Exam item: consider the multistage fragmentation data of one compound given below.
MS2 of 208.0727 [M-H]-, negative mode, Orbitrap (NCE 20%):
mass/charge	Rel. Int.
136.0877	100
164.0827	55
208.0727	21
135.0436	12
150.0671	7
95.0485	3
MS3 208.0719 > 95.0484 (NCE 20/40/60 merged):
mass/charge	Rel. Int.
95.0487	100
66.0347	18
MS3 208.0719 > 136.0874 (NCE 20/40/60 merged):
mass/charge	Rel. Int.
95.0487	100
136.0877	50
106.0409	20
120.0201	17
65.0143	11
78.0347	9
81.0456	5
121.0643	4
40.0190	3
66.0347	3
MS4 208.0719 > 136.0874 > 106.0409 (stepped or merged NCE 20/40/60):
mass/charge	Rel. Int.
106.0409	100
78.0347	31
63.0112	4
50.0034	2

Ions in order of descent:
C9H10N3O3- -(C5H5O3)-> C4H5N3-
C9H10N3O3- -(C2O3)-> C7H10N3- -(C2H6)-> C5H4N3-
Question: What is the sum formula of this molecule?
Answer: C9H11N3O3
Question: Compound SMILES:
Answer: Cc1cc2n(n1)CCC(=O)N2CC(=O)O
